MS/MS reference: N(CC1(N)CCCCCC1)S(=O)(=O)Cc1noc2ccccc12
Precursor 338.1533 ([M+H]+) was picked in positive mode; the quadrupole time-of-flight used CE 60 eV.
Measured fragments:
(77.039,100) = C6H5+,(79.055,36) = C6H7+,(81.071,40) = C6H9+
(82.066,65) = C5H8N+,(96.081,35) = C6H10N+,(102.035,47) = C7H4N+
(104.050,40) = C7H6N+,(105.034,23),(109.101,21) = C8H13+
(110.098,13) = C7H12N+,(125.121,15) = C8H15N+,(132.045,85) = C8H6NO+
